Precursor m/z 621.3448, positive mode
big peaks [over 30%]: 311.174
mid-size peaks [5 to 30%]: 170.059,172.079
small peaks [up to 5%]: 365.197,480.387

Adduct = [2M+H]+
Formula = C19H22N2O2
Fragments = 311.174 C19H23N2O2+; 170.059 C11H8NO+
Smiles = Cc1c(C(=O)NC2CC3CC(CO)CC32)cnc2ccccc12
Instrument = Bruker timsTOF Pro 2
Collision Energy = 60 eV
Ccs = 241.0
